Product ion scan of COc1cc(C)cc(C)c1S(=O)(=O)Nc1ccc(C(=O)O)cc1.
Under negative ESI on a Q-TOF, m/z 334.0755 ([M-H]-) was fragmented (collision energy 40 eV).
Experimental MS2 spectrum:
334.0744 11
290.0855 9
275.0615 39
257.0519 10
254.0819 6
211.0998 30
210.0921 24
194.0974 4
184.0198 2
180.0125 2
155.0040 4
136.0527 9
135.0323 100
120.0575 4
92.0503 5
91.0425 38
